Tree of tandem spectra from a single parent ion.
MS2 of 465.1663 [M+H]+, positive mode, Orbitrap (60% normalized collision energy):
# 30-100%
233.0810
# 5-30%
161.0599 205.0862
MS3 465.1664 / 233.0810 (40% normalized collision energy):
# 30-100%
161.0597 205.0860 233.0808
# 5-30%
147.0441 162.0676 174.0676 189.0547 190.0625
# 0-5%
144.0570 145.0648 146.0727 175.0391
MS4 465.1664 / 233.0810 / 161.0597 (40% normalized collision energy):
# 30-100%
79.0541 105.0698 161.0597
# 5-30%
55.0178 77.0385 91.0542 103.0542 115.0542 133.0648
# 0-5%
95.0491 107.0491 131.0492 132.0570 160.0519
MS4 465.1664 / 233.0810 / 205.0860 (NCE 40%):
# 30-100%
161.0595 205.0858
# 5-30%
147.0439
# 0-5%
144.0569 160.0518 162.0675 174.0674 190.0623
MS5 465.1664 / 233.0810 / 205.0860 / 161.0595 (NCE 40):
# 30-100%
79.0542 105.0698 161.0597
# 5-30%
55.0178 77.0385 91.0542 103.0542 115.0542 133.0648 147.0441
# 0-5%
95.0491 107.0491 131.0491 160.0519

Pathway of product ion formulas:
C25H25N2O7+, minus C12H12N2O3 gives C13H13O4+, minus C3H4O2 gives C10H9O2+
C25H25N2O7+, minus C12H12N2O3 gives C13H13O4+, minus CO gives C12H13O3+, minus C2H4O gives C10H9O2+
- What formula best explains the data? C25H24N2O7
- Structure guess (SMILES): COc1cc2oc(=O)c(CC(=O)NC(Cc3c[nH]c4ccccc34)C(=O)O)c(C)c2cc1OC
